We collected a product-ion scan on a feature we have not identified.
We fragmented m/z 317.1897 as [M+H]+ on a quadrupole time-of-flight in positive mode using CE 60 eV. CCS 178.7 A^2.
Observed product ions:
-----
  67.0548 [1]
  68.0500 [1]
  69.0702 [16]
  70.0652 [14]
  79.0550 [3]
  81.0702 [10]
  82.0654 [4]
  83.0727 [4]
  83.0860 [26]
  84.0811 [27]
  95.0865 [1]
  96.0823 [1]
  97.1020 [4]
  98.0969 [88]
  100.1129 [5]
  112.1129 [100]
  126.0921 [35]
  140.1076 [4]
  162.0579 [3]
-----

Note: [M+H]+ assumed; M = 317.1897 - 1.0073 = 316.1824 Da.
Got 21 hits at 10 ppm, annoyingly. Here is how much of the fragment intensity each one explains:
C13H22F2N6O +0.3 ppm, 98%
C15H28N2O3S +1.1 ppm, 98%
C15H25FN2O4 +8.2 ppm, 98%
C11H24N8OS +9.6 ppm, 98%
Fragments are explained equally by C15H28N2O3S and C13H22F2N6O; identified formula C15H28N2O3S (+1.1 ppm, RDBE 3).
Annotated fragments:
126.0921 C7H12NO+, loss of C8H17NO2S
112.1129 C7H14N+, loss of C8H15NO3S
100.1129 C6H14N+, loss of C9H15NO3S
98.0969 C6H12N+, loss of C9H17NO3S
84.0811 C5H10N+, loss of C10H19NO3S; tetrahydropyridinium (piperidine type)
83.0860 C6H11+, loss of C9H18N2O3S
81.0702 C6H9+, loss of C9H20N2O3S
70.0652 C4H8N+, loss of C11H21NO3S
69.0702 C5H9+, loss of C10H20N2O3S
Pieces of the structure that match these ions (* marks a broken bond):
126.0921 *C(=O)N1CCCC(C)C1
112.1129 *NC1CCC(C)CC1
100.1129 *N1CCCC(C)C1
98.0969 *N1CCCC(C)C1
It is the C15H28N2O3S compound drawn as CC1CCC(NS(=O)(=O)CC(=O)N2CCCC(C)C2)CC1.
